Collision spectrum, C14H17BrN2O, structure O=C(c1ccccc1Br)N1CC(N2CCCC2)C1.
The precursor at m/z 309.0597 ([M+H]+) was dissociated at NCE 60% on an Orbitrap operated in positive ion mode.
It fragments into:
TALL (30-100%): 84.080 [C5H10N+]	110.095 [C7H12N+]	182.943 [C7H4BrO+]
MEDIUM (5-30%): 68.049 [C4H6N+]	70.064 [C4H8N+]	94.040	111.091 [C6H11N2+]	126.114 [C7H14N2+]
SHORT (0-5%): 55.054 [C4H7+]	56.049 [C3H6N+]	96.080 [C6H10N+]	108.080 [C7H10N+]	128.106	168.963	172.958
